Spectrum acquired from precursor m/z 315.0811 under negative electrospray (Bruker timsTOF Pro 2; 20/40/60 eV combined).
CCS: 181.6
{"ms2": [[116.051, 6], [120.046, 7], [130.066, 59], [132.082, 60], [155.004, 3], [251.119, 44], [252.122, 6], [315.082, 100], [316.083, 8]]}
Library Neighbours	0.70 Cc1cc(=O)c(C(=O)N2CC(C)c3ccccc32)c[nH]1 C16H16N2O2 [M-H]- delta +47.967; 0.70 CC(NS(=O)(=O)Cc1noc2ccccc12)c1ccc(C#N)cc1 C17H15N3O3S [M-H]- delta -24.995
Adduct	[M-H]-
Candidate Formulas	C16H16N2O3S (+0.7 ppm), C12H19ClF2O5 (-1.7 ppm), C19H12F4 (+2.7 ppm), C9H16F3N4O3P (-9.0 ppm), C13H26Cl2S2 (+9.7 ppm); 66 CHNOPSFCl formulas within 10 ppm
Formula	C16H16N2O3S
Rdbe	10
Smiles	CC1CN(C(=O)c2ccc(S(N)(=O)=O)cc2)c2ccccc21
Name	4-(3-methyl-2,3-dihydro-1H-indole-1-carbonyl)benzene-1-sulfonamide
